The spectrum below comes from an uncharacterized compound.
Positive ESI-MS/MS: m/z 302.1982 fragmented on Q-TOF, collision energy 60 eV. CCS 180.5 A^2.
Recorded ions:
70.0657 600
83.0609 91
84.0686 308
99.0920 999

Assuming [M+H]+, what neutral mass results? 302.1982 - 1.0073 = 301.1909 Da.
Filtering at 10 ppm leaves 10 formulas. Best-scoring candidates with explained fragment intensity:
C13H24FN5O2 -1.6 ppm, 100%
C16H23N5O +2.2 ppm, 100%
C14H28N3O2P -3.3 ppm, 100%
C15H28ClN3O -3.9 ppm, 100%
C13H27N5OS -9.0 ppm, 100%
Coverage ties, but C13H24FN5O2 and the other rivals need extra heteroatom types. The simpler C16H23N5O is right (+2.2 ppm; RDBE 8).
Observed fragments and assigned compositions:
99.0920 C5H11N2+, loss of C11H13N3O
84.0686 C4H8N2+, loss of C12H16N3O
83.0609 C4H7N2+, loss of C12H17N3O
70.0657 C4H8N+, loss of C12H16N4O
Observed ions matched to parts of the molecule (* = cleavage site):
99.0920 *C1CNCCN1C
84.0686 *C1CNCCN1*
83.0609 *C1CNCCN1*
Assigned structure CN1CCNCC1C(=O)N1CCc2nc(C3CC3)ncc2C1; molecular formula C16H23N5O.
